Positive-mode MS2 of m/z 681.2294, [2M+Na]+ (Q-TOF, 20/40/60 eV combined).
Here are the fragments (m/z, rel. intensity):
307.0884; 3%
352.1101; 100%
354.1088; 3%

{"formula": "C17H19N3O2S", "precursor_ion": "C34H38N6NaO4S2+", "rdbe": "10", "smiles": "c1ccc(-c2nc(C(=O)NC3(C(N)=O)CCCCC3)cs2)cc1"}
